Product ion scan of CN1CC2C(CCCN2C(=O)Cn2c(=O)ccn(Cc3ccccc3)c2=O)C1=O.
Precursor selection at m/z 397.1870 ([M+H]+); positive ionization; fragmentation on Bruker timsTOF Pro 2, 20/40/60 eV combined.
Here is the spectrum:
mz = [91.0552,96.0084,120.0815,155.1193,215.0827,243.0772,397.1874]
intensity = [71.4,3.2,18.3,7.1,45.5,100.0,7.1]
annotation = ["C7H7+","C4H2NO2+","C8H10N+","C8H15N2O+","C12H11N2O2+","C13H11N2O3+","C21H25N4O4+"]
